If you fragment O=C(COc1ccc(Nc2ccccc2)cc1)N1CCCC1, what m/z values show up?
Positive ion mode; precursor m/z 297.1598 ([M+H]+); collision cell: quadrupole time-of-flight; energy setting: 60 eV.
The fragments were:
peakList <- data.frame(m_z = c(184.0759, 129.0700, 185.0836, 128.0606, 156.0811, 154.0658, 155.0730),
  rel_int = c(100, 82, 80, 77, 55, 32, 26),
  label = c("C12H10NO+", NA, "C12H11NO+", NA, "C11H10N+", "C11H8N+", "C11H9N+"))
Collision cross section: 180.9
